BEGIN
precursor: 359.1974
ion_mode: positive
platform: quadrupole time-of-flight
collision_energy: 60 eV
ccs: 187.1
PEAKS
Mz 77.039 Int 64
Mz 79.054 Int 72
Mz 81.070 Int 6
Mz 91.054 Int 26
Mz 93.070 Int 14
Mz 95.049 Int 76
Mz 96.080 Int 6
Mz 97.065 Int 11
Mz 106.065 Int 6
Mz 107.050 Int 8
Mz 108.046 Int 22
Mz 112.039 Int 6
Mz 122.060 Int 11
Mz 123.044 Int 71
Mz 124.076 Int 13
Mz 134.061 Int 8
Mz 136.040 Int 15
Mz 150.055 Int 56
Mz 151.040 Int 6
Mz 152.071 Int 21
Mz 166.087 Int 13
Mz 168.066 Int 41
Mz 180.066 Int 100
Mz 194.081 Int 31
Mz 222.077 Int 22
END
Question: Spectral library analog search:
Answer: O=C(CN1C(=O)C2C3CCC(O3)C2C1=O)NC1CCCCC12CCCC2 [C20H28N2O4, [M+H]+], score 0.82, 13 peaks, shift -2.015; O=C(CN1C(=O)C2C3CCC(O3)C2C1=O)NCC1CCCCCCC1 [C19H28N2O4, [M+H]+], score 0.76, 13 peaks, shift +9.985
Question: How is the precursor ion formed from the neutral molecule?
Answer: [M+H]+
Question: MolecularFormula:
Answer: C20H26N2O4
Question: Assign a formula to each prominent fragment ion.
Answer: 194.081 C10H12NO3+, 180.066 C9H10NO3+, 168.066 C8H10NO3+, 150.055 C8H8NO2+, 123.044 C7H7O2+, 95.049 C6H7O+, 79.054 C6H7+, 77.039 C6H5+
Question: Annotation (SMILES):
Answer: O=C1C2C3CCC(O3)C2C(=O)N1CCC(=O)N1CC(C2CC2)C1C1CC1
